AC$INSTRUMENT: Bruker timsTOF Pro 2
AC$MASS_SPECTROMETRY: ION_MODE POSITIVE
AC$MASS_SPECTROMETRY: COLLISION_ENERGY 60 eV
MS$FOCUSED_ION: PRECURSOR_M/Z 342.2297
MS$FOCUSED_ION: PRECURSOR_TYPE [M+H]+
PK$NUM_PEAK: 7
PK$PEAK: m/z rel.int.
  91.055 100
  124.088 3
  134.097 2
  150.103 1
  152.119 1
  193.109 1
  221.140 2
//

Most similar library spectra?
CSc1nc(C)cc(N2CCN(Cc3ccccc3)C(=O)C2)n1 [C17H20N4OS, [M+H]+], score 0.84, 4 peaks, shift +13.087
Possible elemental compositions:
C19H27N5O (+2.5 ppm), C18H32ClN3O (-2.8 ppm), C16H33F2NO2S (+7.1 ppm); 17 CHNOPSFCl formulas within 10 ppm
Formula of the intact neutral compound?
C19H27N5O
Marker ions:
91.055 = benzyl/tropylium
RDBE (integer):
9
Name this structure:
2-[benzyl(methyl)amino]-1-[3-(4-ethyl-4H-1,2,4-triazol-3-yl)piperidin-1-yl]ethan-1-one
What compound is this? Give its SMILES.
CCn1cnnc1C1CCCN(C(=O)CN(C)Cc2ccccc2)C1
